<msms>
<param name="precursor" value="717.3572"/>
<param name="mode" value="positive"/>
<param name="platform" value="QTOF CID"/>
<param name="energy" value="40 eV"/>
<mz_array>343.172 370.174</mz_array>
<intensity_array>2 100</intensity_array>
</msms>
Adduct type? [2M+Na]+
Formula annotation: C18H25N3O4
